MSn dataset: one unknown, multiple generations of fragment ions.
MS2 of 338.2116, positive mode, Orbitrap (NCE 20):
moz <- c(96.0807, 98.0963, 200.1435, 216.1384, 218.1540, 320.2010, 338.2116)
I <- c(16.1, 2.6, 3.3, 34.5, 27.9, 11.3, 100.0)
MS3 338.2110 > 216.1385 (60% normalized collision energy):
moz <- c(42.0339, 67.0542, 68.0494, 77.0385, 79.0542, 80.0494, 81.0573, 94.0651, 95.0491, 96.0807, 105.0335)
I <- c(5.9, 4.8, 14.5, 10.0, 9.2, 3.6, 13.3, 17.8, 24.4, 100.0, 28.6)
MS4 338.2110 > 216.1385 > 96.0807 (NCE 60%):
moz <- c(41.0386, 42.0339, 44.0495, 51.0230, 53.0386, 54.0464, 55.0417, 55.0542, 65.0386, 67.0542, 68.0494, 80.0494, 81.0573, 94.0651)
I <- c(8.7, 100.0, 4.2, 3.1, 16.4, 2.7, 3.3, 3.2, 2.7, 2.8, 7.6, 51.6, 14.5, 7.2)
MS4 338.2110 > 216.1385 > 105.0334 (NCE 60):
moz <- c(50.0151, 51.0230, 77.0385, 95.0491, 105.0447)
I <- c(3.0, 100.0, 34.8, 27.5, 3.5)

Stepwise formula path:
C22H28NO2+ -(C8H10O)-> C14H18NO+ -(C8H8O)-> C6H10N+
C22H28NO2+ -(C8H10O)-> C14H18NO+ -(C7H13N)-> C7H5O+
adduct	[M+H]+
formula	C22H27NO2
smiles	C1CCC(CC(=O)c2ccccc2)N(C)C1CC(O)c1ccccc1
name	lobeline
